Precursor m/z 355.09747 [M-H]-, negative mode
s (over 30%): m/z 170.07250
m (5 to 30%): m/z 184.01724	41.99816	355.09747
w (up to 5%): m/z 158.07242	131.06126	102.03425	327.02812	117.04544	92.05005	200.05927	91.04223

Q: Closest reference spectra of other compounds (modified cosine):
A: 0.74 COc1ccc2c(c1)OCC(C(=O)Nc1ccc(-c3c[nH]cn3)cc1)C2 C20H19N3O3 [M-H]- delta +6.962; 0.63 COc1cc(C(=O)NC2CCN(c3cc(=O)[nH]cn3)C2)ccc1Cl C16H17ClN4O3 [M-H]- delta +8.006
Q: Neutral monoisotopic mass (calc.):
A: 356.1040
Q: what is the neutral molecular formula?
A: C18H17ClN4O2
Q: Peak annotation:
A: 184.01724 C8H7ClNO2-, 170.07250 C10H8N3-, 41.99816 CNO-
Q: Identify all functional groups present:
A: amide; methoxy; benzene ring; aryl chloride
Q: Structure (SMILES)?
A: COc1cc(Cl)cc(C(=O)NCCc2cnn(-c3ccccc3)n2)c1
Q: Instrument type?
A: Orbitrap ID-X
Q: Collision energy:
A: NCE 20/30/60 merged
